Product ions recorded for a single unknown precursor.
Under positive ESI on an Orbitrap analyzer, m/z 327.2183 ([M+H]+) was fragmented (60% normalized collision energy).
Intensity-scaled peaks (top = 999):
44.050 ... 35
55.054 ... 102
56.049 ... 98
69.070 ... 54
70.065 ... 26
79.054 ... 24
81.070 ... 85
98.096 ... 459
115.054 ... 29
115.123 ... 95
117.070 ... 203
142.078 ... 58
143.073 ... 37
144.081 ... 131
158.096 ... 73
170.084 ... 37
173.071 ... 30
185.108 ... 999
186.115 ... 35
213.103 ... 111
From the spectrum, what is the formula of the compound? C19H26N4O
Key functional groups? amide, primary amine, benzene ring, pyrrolidine, pyrazole
Predicted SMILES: C1(CN)CC(C)N(C(=O)Cc2ccc(-n3nc(C)cc3C)cc2)C1
